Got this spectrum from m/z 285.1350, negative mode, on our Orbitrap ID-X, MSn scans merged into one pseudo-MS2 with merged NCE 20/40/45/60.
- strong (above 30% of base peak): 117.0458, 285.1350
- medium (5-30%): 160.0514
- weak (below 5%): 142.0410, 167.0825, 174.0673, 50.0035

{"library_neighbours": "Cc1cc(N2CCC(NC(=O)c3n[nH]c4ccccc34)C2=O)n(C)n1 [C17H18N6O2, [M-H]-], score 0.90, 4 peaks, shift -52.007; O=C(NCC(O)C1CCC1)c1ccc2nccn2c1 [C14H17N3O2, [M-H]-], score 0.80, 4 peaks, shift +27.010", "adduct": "[M-H]-", "candidate_formulas": "C12H22ClF3N2 (-0.3 ppm), C11H23FO7 (-1.8 ppm), C15H18N4O2 (-2.4 ppm), C8H18N10S (-4.8 ppm); 12 CHNOPSFCl formulas within 5 ppm", "formula": "C15H18N4O2", "smiles": "CNC(=O)C1CCCC1NC(=O)c1ccc2[nH]ccc2n1"}
